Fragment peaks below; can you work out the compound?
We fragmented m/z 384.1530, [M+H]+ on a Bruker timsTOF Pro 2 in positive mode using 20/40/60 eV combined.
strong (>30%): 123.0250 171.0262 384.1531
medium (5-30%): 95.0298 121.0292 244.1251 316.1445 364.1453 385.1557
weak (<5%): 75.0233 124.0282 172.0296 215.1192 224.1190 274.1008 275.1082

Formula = C21H19F2N3O2
Smiles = Cc1c(C2CC2)nn(-c2ccccc2)c1NC(=O)c1ccccc1OC(F)F
Name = N-(3-cyclopropyl-4-methyl-1-phenyl-1H-pyrazol-5-yl)-2-(difluoromethoxy)benzamide
